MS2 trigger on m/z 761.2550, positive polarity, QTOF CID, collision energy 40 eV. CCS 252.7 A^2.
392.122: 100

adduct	[2M+Na]+
formula	C19H19N3O5
rdbe	12
